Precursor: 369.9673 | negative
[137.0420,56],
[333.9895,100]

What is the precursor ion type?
[M+Cl]-
From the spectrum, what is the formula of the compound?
C15H14BrNOS
Give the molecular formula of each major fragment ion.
333.9895 C15H13BrNOS-
Record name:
N-(4-bromophenyl)-4,5,6,7-tetrahydro-1-benzothiophene-2-carboxamide
Putative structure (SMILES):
O=C(Nc1ccc(Br)cc1)c1cc2c(s1)CCCC2
Instrument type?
Orbitrap ID-X
Collision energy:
stepped or merged NCE 15/20/60
